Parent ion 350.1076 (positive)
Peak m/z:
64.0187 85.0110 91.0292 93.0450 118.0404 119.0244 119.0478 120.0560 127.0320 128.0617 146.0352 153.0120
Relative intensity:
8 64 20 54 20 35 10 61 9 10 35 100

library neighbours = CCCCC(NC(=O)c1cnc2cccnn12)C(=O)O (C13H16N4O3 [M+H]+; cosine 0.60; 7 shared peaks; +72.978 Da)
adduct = [M+H]+
formula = C18H15N5OS
fragments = 153.0120 C6H5N2OS+, 146.0352 C7H4N3O+, 127.0320 C5H7N2S+, 120.0560 C6H6N3+, 118.0404 C6H4N3+
smiles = Cc1sc(NC(=O)c2ccc3nncn3c2)nc1Cc1ccccc1
instrument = Bruker timsTOF Pro 2
collision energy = 60 eV
ccs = 189.6
